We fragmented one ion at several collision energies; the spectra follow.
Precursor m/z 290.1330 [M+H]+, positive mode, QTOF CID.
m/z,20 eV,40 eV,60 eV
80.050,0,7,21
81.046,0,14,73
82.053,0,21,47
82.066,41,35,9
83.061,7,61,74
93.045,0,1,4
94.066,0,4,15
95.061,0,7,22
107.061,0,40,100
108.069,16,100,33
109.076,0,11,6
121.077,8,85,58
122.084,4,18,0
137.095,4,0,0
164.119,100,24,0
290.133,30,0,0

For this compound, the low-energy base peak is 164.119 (C9H14N3+) and the high-energy base peak is 107.061 (C6H7N2+).
Give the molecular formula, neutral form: C15H19N3OS. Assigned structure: Cc1cnn(C2CN(CCS(=O)c3ccccc3)C2)c1.
